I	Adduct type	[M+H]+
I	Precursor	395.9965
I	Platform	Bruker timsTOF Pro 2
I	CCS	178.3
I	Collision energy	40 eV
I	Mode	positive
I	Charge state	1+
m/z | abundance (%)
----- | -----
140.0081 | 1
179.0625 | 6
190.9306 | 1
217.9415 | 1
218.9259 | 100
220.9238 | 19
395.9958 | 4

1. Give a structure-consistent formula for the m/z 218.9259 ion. C7H2BrF2O+
2. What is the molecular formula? C16H9BrF3N3O
3. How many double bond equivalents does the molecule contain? 12
4. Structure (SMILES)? O=C(Nc1ccnn1-c1cccc(F)c1)c1c(F)cc(Br)cc1F
5. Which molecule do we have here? 4-bromo-2,6-difluoro-N-[1-(3-fluorophenyl)-1H-pyrazol-5-yl]benzamide
